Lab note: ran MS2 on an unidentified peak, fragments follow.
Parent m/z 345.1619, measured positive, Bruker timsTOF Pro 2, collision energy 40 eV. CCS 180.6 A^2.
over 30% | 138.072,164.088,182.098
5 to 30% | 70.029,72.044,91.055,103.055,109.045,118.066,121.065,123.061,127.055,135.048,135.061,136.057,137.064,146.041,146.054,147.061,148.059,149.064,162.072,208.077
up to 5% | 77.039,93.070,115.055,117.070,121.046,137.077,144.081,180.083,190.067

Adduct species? [M+H]+. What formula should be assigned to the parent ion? C19H22FN2O3+. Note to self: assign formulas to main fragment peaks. 182.098 C10H13FNO+, 164.088 C10H11FN+, 147.061 C10H8F+, 138.072 C8H9FN+, 109.045 C7H6F+. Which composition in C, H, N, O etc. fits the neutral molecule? C19H21FN2O3. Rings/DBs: 10. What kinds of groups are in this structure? phenol, urea, benzene ring, morpholine, aryl fluoride. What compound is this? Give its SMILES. O=C(NCCc1cccc(O)c1)N1CCOC(c2cccc(F)c2)C1.
